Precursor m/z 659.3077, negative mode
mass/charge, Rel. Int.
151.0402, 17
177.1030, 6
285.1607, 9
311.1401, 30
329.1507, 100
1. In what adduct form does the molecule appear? [2M-H]-
2. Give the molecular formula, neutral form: C18H22N2O4
3. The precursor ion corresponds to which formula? C36H43N4O8-
4. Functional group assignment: carboxylic acid, amide, benzene ring
5. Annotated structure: CCNC(=O)c1ccc(C)c(NC(=O)C2CC=CCC2C(=O)O)c1
6. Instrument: Bruker timsTOF Pro 2
7. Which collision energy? 40 eV
8. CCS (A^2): 248.0
